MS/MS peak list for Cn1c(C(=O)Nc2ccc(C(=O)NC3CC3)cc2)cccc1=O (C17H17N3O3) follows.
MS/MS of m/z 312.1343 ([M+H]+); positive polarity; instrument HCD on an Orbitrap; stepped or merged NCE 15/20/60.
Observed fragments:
65.0383  3
108.0440  66 <C6H6NO+>
110.0597  3 <C6H8NO+>
111.0437  3
120.0440  2 <C7H6NO+>
121.0282  12 <C7H5O2+>
121.0391  3 <C6H5N2O+>
136.0391  6 <C7H6NO2+>
146.0233  14 <C8H4NO2+>
255.0766  100 <C14H11N2O3+>
273.0874  9
312.1348  7
